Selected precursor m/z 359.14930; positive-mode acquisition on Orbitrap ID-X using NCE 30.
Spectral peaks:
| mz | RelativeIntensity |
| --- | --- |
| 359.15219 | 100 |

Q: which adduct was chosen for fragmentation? [M+Na]+. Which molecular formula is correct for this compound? C18H25ClN2O2.
